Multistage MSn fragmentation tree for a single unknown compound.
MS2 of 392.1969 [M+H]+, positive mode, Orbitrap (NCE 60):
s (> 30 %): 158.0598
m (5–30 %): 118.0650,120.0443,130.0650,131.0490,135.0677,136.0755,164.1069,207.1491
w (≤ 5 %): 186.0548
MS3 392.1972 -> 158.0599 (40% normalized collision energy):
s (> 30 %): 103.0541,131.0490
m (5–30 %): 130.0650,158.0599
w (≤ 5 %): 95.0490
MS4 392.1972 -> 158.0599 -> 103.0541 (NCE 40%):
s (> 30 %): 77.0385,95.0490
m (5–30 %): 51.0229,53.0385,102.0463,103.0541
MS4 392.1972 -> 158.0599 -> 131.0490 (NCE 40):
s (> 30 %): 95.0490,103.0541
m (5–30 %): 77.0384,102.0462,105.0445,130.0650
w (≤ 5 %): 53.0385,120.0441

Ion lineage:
C23H26N3O3+ -(C13H18N2O2)-> C10H8NO+ -(C2HNO)-> C8H7+
C23H26N3O3+ -(C13H18N2O2)-> C10H8NO+ -(CHN)-> C9H7O+
Best-fit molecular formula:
C23H25N3O3
Identify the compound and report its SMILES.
CCOc1ccccc1N1CCN(C(=O)Cc2cc3ccccc3c(=O)[nH]2)CC1
